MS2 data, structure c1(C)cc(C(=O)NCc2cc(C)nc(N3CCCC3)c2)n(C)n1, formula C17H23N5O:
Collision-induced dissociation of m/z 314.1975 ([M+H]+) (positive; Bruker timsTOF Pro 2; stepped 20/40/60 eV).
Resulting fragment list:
- over 30%: 314.199
- 5 to 30%: 218.129, 123.056, 176.082, 216.114, 312.183, 176.131, 147.092
- up to 5%: 175.123, 272.152, 190.134, 191.142, 97.077, 134.086, 121.079
CCS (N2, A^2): 186.1
